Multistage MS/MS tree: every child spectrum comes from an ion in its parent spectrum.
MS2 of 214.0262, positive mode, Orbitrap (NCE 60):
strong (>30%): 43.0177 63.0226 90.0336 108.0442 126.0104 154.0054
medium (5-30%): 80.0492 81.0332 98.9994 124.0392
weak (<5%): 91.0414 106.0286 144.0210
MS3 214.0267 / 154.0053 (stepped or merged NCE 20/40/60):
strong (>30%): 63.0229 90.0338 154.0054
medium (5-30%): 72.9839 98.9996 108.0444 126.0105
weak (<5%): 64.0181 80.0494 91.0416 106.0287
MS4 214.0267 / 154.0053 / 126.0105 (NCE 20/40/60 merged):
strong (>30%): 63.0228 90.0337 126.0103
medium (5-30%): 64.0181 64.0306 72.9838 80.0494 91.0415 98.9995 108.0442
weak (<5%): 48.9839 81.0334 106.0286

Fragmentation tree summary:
C9H9ClNO3+, minus C2H4O2 gives C7H5ClNO+, minus CO gives C6H5ClN+
Adduct: [M+H]+
Formula: C9H8ClNO3
Smiles: CC(=O)Nc1c(Cl)cccc1C(=O)O
